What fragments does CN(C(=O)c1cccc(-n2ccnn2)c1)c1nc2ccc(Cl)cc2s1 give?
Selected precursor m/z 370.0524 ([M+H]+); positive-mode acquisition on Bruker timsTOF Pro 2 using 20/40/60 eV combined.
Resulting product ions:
LARGE (30-100%): 144.0455, 116.0503 [C8H6N+]
MEDIUM (5-30%): 89.0394 [C7H5+], 370.0533 [C17H13ClN5OS+], 75.0240 [C6H3+], 172.0516
SMALL (0-5%): 157.0769, 342.0474, 74.0163 [C6H2+], 185.0833 [C10H9N4+], 104.0263
